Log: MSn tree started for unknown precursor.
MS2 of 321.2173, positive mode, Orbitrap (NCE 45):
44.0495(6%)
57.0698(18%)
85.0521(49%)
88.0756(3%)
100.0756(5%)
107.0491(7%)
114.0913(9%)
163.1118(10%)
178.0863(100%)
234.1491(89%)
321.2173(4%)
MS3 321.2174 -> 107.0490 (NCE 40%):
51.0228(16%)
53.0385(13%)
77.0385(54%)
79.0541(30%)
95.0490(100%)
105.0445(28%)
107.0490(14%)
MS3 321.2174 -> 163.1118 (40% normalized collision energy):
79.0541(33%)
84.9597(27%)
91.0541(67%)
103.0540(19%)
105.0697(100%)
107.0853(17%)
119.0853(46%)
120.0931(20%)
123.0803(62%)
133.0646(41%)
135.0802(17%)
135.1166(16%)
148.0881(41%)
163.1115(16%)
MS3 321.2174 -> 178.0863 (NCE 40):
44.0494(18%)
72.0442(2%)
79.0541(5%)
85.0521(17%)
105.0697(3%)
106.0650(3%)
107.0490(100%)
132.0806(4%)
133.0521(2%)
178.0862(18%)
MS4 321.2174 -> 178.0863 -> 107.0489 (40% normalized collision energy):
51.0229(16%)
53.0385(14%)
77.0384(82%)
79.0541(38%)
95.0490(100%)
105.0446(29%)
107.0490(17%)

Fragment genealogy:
C18H29N2O3+ -(C11H22N2O2)-> C7H7O+
C18H29N2O3+ -(C7H14N2O2)-> C11H15O+
C18H29N2O3+ -(C8H17NO)-> C10H12NO2+ -(C3H5NO)-> C7H7O+
Which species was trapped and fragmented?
[M+H]+
Formula:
C18H28N2O3
Output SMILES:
CC(C)(C)c1ccc(OCC(=O)NCCN2CCOCC2)cc1
What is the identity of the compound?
2-(4-tert-butylphenoxy)-N-[2-(4-morpholinyl)ethyl]acetamide
